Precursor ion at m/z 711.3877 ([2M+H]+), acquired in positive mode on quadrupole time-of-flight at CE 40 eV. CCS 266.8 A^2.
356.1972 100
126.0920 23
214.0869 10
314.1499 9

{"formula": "C20H25N3O3", "fragments": "356.1972 C20H26N3O3+; 314.1499 C17H20N3O3+; 214.0869 C13H12NO2+; 126.0920 C7H12NO+", "smiles": "CCCOc1nc2ccccc2cc1C(=O)N1CC(N2CCC(O)C2)C1"}
